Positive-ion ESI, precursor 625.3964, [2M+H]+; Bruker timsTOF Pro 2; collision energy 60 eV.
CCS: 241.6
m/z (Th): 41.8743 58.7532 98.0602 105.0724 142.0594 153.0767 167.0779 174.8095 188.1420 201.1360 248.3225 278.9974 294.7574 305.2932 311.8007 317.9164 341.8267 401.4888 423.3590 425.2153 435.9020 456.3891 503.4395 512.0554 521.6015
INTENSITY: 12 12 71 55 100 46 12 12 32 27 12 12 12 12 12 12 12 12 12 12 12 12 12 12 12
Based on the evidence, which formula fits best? C18H24N4O. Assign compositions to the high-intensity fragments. 188.1420 C13H18N+; 153.0767 C6H9N4O+. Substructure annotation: amide, benzene ring, piperidine. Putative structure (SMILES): O=C(c1nnn(C)c1C)N1CCC(C)(C)C(c2ccccc2)C1.
